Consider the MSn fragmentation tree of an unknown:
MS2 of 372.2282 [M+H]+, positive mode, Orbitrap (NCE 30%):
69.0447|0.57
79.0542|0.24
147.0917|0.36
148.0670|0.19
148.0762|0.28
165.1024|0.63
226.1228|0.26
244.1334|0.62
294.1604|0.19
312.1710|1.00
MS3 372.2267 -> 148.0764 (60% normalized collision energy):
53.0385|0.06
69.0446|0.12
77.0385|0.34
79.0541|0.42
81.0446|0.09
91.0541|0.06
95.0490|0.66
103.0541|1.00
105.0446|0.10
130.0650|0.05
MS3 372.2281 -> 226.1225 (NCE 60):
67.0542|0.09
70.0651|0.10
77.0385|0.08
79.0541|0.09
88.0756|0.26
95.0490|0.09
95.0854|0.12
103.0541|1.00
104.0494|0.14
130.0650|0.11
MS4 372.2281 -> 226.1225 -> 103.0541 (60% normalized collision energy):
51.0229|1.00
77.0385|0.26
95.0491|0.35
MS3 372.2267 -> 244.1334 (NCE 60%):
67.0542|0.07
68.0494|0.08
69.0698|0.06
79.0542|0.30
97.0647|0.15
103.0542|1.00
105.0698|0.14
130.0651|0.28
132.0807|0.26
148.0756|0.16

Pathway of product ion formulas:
C21H30N3O3+ -(C12H20N2O2)-> C9H10NO+
C21H30N3O3+ -(C6H14N2O2)-> C15H16NO+ -(C7H9NO)-> C8H7+
C21H30N3O3+ -(C6H12N2O)-> C15H18NO2+
Molecular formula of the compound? C21H29N3O3. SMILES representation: CC(C)OCc1ccccc1CC(=O)NC1CC(Cn2cccn2)CC1O.
